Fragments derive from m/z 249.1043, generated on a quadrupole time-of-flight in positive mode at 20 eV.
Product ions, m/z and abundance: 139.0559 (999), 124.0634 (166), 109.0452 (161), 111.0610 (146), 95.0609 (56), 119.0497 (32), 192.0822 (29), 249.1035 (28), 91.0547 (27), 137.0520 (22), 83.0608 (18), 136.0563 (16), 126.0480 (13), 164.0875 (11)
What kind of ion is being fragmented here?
[M+H]+
What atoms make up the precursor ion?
C13H14FN2O2+
Main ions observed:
139.0559 C8H8FO+; 124.0634 C6H8N2O+; 109.0452 C7H6F+
What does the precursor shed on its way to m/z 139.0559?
C5H6N2O
What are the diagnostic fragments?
109.0452 = fluorobenzyl
Best-fit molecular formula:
C13H13FN2O2
Number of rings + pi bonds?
8
Connectivity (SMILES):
Cc1ccc(OCc2nc(C3CC3)no2)cc1F
